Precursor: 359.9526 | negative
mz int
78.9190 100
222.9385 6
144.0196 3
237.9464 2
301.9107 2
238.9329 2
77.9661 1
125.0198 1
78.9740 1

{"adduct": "[M-H]-", "formula": "C10H11BrF3NO3S", "smiles": "CC(CO)NS(=O)(=O)c1ccc(Br)c(C(F)(F)F)c1", "instrument": "Bruker timsTOF Pro 2", "collision_energy": "60 eV", "ccs": "160.9"}
